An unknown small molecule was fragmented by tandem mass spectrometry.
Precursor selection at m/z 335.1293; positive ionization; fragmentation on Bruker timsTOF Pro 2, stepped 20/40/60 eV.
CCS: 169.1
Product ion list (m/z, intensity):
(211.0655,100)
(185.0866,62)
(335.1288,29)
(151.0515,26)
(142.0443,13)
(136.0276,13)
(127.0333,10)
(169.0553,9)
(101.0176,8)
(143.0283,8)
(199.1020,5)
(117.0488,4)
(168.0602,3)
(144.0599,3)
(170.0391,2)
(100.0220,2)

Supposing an [M+H]+ ion, M works out to 335.1293 - 1.0073 = 334.1220 Da.
Of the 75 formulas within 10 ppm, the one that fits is C14H18N6O2S (+2.5 ppm, RDBE 9).
MS2 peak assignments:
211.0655 C8H11N4OS+, loss of C6H8N2O
185.0866 C7H13N4S+, loss of C7H6N2O2
169.0553 C6H9N4S+, loss of C8H10N2O2
151.0515 C7H7N2O2+, loss of C7H12N4S
142.0443 C5H8N3S+, loss of C9H11N3O2
127.0333 C5H7N2S+, loss of C9H12N4O2
101.0176 C3H5N2S+, loss of C11H14N4O2
Which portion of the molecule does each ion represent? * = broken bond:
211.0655 *C(=O)N1CCN(c2nc(C)ns2)CC1
185.0866 *N1CCN(c2nc(C)ns2)CC1
169.0553 *c1nsc(N2CCN(*)CC2)n1
151.0515 *C(=O)Nc1cccnc1OC
Taken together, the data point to COc1ncccc1NC(=O)N1CCN(c2nc(C)ns2)CC1 (C14H18N6O2S).
